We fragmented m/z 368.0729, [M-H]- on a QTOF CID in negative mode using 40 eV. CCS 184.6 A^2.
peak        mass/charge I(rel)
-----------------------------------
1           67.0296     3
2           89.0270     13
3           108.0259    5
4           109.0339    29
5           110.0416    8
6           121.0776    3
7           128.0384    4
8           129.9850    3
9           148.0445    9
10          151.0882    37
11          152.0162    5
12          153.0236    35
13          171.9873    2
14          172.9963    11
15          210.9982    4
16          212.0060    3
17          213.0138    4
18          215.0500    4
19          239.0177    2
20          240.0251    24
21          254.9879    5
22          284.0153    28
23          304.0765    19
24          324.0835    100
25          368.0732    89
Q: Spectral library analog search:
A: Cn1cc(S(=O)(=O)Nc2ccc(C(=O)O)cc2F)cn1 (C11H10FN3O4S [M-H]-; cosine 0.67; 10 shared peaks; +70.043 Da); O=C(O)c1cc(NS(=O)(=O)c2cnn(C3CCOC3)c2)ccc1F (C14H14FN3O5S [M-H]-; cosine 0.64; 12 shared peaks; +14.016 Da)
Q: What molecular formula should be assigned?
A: C15H16FN3O5S
Q: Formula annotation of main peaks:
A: 324.0835 C14H15FN3O3S-; 304.0765 C14H14N3O3S-; 284.0153 C10H7FN3O4S-; 240.0251 C9H7FN3O2S-; 151.0882 C8H11N2O-
Q: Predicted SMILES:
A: C1CC(n2cc(S(=O)(=O)Nc3ccc(C(=O)O)c(F)c3)cn2)CCO1
